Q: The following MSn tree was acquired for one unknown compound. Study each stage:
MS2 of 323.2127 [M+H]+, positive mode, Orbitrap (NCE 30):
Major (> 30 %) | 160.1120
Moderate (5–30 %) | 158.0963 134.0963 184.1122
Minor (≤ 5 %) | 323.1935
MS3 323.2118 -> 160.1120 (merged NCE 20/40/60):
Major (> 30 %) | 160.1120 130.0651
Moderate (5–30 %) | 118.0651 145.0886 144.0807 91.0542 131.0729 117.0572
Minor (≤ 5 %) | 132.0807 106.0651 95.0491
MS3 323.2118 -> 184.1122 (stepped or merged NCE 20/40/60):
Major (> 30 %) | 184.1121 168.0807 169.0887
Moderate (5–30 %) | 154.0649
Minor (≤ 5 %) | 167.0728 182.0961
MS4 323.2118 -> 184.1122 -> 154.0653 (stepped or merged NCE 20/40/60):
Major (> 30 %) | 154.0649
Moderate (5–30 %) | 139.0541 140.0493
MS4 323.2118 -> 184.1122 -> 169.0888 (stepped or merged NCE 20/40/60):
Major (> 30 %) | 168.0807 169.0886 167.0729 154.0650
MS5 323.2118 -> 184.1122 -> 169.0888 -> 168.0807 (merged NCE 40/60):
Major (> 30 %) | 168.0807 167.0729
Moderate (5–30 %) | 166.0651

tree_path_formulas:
C21H27N2O+ -(C10H13NO)-> C11H14N+
C21H27N2O+ -(C8H13NO)-> C13H14N+ -(C2H6)-> C11H8N+
C21H27N2O+ -(C8H13NO)-> C13H14N+ -(CH3)-> C12H11N+ -(H)-> C12H10N+
Q: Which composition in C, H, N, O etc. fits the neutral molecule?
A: C21H26N2O
Q: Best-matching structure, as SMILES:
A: Cc1ccc(NCC(O)Cn2c(C)c(C)c3ccccc32)cc1C
